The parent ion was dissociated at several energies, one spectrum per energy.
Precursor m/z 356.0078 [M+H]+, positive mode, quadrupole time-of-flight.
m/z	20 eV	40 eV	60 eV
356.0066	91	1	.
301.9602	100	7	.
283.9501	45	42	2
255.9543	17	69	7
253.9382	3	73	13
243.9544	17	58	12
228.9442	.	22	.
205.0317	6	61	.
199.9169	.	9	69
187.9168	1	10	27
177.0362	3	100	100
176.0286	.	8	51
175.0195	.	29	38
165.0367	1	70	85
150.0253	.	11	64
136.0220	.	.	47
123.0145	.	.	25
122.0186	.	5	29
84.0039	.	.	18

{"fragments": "301.9602 C9H9BrN3O2S+, 283.9501 C9H7BrN3OS+, 255.9543 C8H7BrN3S+, 253.9382 C8H5BrN3S+, 243.9544 C7H7BrN3S+, 228.9442 C7H6BrN2S+, 176.0286 C8H6N3S+, 150.0253 C7H6N2S+", "formula": "C13H14BrN3O2S", "smiles": "O=C(COCC1CC1)Nc1cc(-c2ccc(Br)s2)n[nH]1"}
